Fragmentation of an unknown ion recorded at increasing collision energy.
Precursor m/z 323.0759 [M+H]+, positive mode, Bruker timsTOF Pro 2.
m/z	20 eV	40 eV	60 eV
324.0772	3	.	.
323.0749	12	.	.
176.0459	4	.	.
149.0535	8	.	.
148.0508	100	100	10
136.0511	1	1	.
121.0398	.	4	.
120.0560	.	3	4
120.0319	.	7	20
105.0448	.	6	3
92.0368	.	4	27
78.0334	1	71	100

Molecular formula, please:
C14H9F3N4O2
Suggested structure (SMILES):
O=C(Cn1nc2ccccn2c1=O)Nc1ccc(F)c(F)c1F
